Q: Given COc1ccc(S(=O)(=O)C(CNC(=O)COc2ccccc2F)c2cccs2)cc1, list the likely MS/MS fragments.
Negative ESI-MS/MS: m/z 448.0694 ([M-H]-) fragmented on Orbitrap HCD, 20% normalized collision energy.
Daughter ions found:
    267.0143 | 100
    171.0113 | 31
    168.0457 | 19
    148.0396 | 17
    120.0447 | 3
    110.0405 | 2
